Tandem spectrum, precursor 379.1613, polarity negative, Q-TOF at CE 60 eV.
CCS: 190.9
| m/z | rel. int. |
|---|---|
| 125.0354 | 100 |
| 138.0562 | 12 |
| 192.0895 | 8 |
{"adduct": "[M+HCOO]-", "neutral_mass": "334.1641", "candidate_formulas": "C18H29Cl2F (+0.2 ppm), C12H26F3N2O3P (-0.6 ppm), C16H22N4O4 (-3.0 ppm), C17H28F2S2 (+9.1 ppm); 36 CHNOPSFCl formulas within 10 ppm", "formula": "C16H22N4O4", "fragments": "138.0562 C7H8NO2-; 125.0354 C5H5N2O2-", "groups": "amide, urea, piperazine, furan", "smiles": "Cc1cc(C(=O)N2CCN(C(=O)C3(NC(N)=O)CC3)CC2)c(C)o1"}
